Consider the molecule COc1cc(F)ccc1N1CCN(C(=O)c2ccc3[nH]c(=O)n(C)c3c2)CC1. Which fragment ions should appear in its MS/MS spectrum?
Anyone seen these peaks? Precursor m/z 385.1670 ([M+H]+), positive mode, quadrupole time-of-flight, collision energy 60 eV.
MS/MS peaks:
| mass | rel_int | ion |
| ---: | ---: | ---: |
| 92.050 | 12 | C6H6N+ |
| 119.061 | 44 | C7H7N2+ |
| 147.056 | 100 | C8H7N2O+ |
| 175.050 | 35 | C9H7N2O2+ |
Collision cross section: 200.1
